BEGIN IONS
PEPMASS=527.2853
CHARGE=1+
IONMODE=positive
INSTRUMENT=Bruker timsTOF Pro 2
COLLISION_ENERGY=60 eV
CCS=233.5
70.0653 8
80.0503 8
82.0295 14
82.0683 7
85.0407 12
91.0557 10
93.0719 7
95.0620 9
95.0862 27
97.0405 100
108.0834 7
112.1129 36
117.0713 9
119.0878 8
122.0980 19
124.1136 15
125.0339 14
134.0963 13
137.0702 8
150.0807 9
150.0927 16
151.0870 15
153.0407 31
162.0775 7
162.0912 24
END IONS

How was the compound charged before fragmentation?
[2M+H]+
Enter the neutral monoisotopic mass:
263.1382
Which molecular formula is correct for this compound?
C12H17N5O2
Which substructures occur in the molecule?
amide
Resolved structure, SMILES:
NC(=O)Cn1cc(C(=O)NCC2(C3CC3)CC2)nn1
